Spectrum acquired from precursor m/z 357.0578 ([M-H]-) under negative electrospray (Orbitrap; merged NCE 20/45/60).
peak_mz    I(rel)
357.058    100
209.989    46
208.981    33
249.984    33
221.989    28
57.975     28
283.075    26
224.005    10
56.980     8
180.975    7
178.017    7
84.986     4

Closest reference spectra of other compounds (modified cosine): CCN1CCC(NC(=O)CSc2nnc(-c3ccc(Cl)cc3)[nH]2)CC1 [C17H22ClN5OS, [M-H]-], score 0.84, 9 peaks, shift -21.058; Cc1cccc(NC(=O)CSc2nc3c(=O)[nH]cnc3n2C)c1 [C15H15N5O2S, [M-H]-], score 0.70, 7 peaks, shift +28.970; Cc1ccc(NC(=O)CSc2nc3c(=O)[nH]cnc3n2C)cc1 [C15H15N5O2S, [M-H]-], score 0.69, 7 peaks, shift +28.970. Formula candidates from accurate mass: C17H15ClN4OS (-1.2 ppm), C9H18F4N2O4S2 (+1.9 ppm), C12H12F2N6O3S (-2.5 ppm); 71 CHNOPSFCl formulas within 5 ppm. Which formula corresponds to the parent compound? C17H15ClN4OS. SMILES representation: Cc1ccccc1NC(=O)CSc1n[nH]c(-c2ccc(Cl)cc2)n1.
